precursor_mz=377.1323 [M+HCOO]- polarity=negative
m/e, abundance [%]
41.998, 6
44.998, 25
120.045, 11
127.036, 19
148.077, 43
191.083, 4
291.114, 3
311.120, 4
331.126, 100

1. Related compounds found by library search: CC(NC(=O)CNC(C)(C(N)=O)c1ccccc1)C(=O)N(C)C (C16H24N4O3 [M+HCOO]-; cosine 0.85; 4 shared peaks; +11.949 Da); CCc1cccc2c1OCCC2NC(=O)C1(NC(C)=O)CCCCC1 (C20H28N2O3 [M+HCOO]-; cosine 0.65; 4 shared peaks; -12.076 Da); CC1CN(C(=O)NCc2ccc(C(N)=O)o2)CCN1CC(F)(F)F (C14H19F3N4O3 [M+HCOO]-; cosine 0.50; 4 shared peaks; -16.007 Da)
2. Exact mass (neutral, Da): 332.1336
3. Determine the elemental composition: C18H18F2N2O2
4. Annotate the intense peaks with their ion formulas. 331.126 C18H17F2N2O2-; 148.077 C9H10NO-; 127.036 C7H5F2-; 120.045 C7H6NO-; 41.998 CNO-
5. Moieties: amide; benzene ring; pyridine; aryl fluoride
6. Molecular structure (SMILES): O=C(NCCc1cccc(F)c1F)c1cc(=O)[nH]c2c1CCCC2
7. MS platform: Orbitrap ID-X
8. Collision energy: NCE 15/20/60 merged
